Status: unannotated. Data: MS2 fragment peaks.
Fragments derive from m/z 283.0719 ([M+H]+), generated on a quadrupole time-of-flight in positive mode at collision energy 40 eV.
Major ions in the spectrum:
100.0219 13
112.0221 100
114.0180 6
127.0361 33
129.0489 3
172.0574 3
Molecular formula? C13H12F2N2OS. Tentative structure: O=C(Cc1c(F)cccc1F)NCCc1nccs1.
